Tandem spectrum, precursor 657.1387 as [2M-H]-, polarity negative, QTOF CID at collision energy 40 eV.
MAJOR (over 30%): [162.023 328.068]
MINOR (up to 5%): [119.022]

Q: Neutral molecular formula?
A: C14H16FNO5S
Q: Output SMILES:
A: O=C(O)C(CNC(=O)C1CCCS1(=O)=O)c1ccc(F)cc1
